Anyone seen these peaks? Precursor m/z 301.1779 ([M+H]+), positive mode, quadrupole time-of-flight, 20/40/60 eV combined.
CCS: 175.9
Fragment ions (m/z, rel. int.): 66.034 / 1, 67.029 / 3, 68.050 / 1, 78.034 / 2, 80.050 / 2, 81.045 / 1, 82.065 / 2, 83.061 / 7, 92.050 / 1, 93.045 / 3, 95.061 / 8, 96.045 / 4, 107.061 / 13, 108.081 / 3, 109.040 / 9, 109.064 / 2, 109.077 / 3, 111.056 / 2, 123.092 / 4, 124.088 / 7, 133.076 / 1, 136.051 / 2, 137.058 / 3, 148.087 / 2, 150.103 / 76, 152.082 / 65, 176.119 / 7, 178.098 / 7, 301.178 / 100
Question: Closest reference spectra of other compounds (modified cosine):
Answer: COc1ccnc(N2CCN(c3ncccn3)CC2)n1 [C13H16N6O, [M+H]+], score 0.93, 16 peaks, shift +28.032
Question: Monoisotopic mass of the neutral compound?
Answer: 300.1699
Question: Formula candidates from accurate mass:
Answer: C17H23F3O (+1.7 ppm), C15H20N6O (+2.5 ppm), C9H22F2N6O3 (-5.1 ppm), C10H26FN4O3P (-6.8 ppm), C11H26ClFN4O2 (-7.4 ppm); 22 CHNOPSFCl formulas within 10 ppm
Question: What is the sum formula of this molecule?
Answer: C15H20N6O
Question: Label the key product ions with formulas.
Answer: 152.082 C7H10N3O+, 150.103 C8H12N3+, 109.040 C5H5N2O+, 107.061 C6H7N2+, 95.061 C5H7N2+
Question: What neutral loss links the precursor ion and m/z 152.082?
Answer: C8H11N3
Question: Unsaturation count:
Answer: 9
Question: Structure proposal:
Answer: COc1ccnc(N2CCN(c3nc(C)cc(C)n3)CC2)n1
Question: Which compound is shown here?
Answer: 2-[4-(4-methoxypyrimidin-2-yl)piperazin-1-yl]-4,6-dimethylpyrimidine
